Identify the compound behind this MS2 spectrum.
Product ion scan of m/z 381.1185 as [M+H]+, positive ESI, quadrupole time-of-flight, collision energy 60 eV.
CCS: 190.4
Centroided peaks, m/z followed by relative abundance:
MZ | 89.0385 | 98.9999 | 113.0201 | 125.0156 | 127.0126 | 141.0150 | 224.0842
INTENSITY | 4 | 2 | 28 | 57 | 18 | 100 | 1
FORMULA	C19H19ClF2N2O2
GROUPS	amide, benzene ring, aryl fluoride, aryl chloride
SMILES	O=C(NCCCC(=O)N(C)Cc1cccc(Cl)c1)c1ccc(F)cc1F
